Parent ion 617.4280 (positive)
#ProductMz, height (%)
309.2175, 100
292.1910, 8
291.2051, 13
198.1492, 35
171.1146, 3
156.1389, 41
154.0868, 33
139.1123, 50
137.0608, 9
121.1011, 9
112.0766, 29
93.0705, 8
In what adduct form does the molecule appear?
[2M+H]+
MolecularFormula:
C17H28N2O3
Compound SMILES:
CC1(C)C(NC(=O)CC2CCCCC(=O)N2)C2CCCOC21
Name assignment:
N-{8,8-dimethyl-2-oxabicyclo[4.2.0]octan-7-yl}-2-(7-oxoazepan-2-yl)acetamide
Instrument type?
Bruker timsTOF Pro 2
Which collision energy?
60 eV
CCS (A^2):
249.9
